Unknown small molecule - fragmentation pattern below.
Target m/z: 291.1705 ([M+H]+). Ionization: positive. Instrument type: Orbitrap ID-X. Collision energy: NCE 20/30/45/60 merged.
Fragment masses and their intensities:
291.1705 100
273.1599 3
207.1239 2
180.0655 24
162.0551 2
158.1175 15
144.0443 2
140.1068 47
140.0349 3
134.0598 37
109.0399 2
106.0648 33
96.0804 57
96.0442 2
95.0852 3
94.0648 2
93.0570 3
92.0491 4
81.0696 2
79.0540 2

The [M+H]+ assignment implies a neutral mass of 291.1705 - 1.0073 = 290.1632 Da.
How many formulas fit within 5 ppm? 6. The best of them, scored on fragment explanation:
C16H22N2O3 +0.6 ppm, 99%
C9H22N8OS -1.7 ppm, 76%
C10H23N6O2P +4.2 ppm, 71%
The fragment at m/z 158.1175 argues against C9H22N8OS, since only C16H22N2O3 gives a fit, namely C8H16NO2+.
The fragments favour C16H22N2O3 (+0.6 ppm; RDBE 7).
Which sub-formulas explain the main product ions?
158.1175 C8H16NO2+, loss of C8H7NO
140.1068 C8H14NO+, loss of C8H9NO2
134.0598 C8H8NO+, loss of C8H15NO2
106.0648 C7H8N+, loss of C9H15NO3
96.0804 C6H10N+, loss of C10H13NO3
Substructures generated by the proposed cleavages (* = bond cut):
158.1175 *N1CCCC(CCC(=O)O)C1
134.0598 *C(=O)CCc1cccnc1
106.0648 *CCc1cccnc1
96.0804 *CC1CCCN(*)C1
This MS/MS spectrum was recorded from O=C(O)CCC1CCCN(C(=O)CCc2cccnc2)C1, which has the formula C16H22N2O3.
FYI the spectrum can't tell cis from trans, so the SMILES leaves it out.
